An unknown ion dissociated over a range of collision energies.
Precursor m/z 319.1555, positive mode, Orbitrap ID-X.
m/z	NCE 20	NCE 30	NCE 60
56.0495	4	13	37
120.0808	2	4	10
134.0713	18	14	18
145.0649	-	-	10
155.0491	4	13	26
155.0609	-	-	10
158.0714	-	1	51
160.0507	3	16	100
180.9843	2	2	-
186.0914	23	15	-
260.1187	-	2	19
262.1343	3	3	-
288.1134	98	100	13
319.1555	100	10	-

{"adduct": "[M+H]+", "fragments": "288.1134 C18H14N3O+, 260.1187 C17H14N3+, 186.0914 C12H12NO+, 155.0609 C10H7N2+, 155.0491 C11H7O+, 134.0713 C7H8N3+, 56.0495 C3H6N+", "formula": "C19H18N4O", "smiles": "CNC(=O)C1=C(C)Nc2nc3ccccc3n2C1c1ccccc1"}
